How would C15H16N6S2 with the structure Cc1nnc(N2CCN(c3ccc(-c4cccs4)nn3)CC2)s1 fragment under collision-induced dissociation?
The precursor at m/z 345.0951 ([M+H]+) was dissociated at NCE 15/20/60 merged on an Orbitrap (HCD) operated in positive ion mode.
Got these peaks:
42.0338 = 2.0 C2H4N+
99.0010 = 2.9 C3H3N2S+
142.0434 = 10.5 C5H8N3S+
161.0168 = 6.7 C8H5N2S+
168.0590 = 3.3 C7H10N3S+
177.0482 = 3.9
204.0591 = 34.2 C10H10N3S+
230.0749 = 13.6 C12H12N3S+
345.0947 = 100.0 C15H17N6S2+
